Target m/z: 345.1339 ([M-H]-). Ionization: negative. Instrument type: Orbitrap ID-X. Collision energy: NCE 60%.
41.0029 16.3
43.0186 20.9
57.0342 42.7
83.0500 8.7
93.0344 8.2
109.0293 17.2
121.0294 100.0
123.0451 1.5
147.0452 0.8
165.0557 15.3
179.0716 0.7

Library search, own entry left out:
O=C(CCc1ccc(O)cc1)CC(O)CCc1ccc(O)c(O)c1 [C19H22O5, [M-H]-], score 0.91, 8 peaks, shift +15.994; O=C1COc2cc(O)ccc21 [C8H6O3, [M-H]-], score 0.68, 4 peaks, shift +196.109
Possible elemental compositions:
C19H22O6 (-1.3 ppm), C12H28ClFN4S2 (-4.7 ppm), C12H19F5N4O2 (-4.7 ppm); 36 CHNOPSFCl formulas within 5 ppm
Formula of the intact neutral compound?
C19H22O6
What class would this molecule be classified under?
Phenylpropanoids and polyketides > Diarylheptanoids > Linear diarylheptanoids
Please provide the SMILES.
O=C(CCc1ccc(O)c(O)c1)CCC(O)Cc1ccc(O)c(O)c1
Compound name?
1,7-bis(3,4-dihydroxyphenyl)-6-hydroxy-heptan-3-one
